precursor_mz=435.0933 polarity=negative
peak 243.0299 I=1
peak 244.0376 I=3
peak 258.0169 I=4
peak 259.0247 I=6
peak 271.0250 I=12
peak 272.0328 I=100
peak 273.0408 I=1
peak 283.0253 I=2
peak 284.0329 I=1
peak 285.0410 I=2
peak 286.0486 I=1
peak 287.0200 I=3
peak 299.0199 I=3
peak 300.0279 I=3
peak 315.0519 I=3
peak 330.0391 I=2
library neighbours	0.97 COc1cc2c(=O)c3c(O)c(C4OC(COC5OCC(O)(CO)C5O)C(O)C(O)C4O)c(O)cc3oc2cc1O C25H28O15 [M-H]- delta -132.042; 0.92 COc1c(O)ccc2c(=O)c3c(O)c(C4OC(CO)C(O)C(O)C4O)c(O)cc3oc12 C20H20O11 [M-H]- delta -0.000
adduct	[M-H]-
neutral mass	436.1006
formula	C20H20O11
class	Organoheterocyclic compounds / Benzopyrans
np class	Shikimates and Phenylpropanoids / Xanthones / Plant xanthones
groups	phenol, alcohol, methoxy, benzene ring
smiles	COc1cc2c(=O)c3c(O)c(C4OC(CO)C(O)C(O)C4O)c(O)cc3oc2cc1O
name	7-O-Methylmangiferin
reported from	Polygala sibirica, Polygala tenuifolia
instrument	Orbitrap ID-X
collision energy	NCE 60%
